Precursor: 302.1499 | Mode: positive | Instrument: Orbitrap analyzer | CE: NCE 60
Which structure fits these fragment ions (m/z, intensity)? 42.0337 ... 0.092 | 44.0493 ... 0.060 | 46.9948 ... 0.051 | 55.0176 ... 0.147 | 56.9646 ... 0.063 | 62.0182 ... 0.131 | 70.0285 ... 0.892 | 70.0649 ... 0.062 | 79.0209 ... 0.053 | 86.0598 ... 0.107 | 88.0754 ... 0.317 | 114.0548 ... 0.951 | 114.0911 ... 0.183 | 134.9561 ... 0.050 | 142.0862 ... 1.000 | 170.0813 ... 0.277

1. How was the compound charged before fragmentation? [M+H]+
2. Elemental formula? C16H19N3O3
3. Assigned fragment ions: 142.0862 C7H12NO2+, 114.0911 C6H12NO+, 114.0548 C5H8NO2+, 88.0754 C4H10NO+, 70.0285 C3H4NO+
4. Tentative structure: Cc1ccccc1-c1noc(CCC(=O)N2CCOCC2)n1
